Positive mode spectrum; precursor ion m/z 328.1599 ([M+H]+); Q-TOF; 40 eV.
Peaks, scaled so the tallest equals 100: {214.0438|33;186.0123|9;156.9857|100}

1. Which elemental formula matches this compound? C16H23ClFN3O
2. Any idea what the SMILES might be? CCN1CCN(CCCNC(=O)c2cc(Cl)ccc2F)CC1
